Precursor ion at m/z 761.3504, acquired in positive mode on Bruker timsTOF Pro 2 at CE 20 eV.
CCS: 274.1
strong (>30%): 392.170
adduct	[2M+Na]+
formula	C19H23N5O3
fragments	392.170 C19H23N5NaO3+
